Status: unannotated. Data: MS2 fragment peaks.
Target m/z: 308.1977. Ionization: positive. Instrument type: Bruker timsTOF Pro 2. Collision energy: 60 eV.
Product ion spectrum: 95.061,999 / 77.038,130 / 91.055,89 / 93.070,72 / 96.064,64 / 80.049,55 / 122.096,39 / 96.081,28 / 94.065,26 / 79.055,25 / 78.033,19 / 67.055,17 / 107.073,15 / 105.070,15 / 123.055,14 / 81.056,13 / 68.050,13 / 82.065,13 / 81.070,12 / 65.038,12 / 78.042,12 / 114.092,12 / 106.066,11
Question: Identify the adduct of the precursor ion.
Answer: [M+H]+
Question: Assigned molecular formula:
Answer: C16H25N3O3
Question: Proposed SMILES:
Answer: C1CC2(CCN1C(=O)Cc1cc(C)[nH]n1)C(O)CC2OCC
Question: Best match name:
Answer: 1-{1-ethoxy-3-hydroxy-7-azaspiro[3.5]nonan-7-yl}-2-(5-methyl-1H-pyrazol-3-yl)ethan-1-one
